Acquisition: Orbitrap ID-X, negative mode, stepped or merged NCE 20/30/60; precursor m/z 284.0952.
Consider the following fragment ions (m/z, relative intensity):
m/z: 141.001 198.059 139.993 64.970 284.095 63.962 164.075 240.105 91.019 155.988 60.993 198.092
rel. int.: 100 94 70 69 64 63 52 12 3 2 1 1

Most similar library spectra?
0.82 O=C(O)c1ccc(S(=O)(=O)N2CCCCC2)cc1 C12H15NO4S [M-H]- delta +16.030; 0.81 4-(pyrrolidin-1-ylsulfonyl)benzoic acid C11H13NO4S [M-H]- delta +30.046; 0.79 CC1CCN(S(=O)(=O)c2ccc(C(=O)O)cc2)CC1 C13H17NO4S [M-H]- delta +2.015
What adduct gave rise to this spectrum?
[M-H]-
Neutral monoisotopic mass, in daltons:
285.1035
What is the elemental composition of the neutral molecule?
C13H19NO4S
Annotated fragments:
198.059 C9H12NO2S-; 141.001 C6H5O2S-; 139.993 C6H4O2S-
Compound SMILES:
CCCN(CCC)S(=O)(=O)c1ccc(C(=O)O)cc1
What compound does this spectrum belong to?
probenecid
